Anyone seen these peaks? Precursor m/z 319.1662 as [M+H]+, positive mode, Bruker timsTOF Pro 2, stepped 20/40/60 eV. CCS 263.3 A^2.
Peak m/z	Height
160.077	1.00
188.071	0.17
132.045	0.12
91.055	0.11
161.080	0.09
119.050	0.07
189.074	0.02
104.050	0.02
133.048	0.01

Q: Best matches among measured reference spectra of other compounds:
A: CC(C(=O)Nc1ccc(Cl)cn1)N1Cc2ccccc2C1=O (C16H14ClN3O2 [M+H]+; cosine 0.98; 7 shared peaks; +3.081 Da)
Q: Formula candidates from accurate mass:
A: C17H22N2O4 (+3.0 ppm), C11H24F2N2O6 (-4.1 ppm), C17H22F4O (-5.5 ppm); 35 CHNOPSFCl formulas within 10 ppm
Q: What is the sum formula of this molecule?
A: C17H22N2O4
Q: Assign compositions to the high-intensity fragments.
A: 188.071 C11H10NO2+; 160.077 C10H10NO+; 132.045 C8H6NO+; 119.050 C8H7O+; 91.055 C7H7+
Q: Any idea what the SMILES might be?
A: C(=O)(NC(CC(C)C)C(=O)O)C(C)N1Cc2ccccc2C1=O
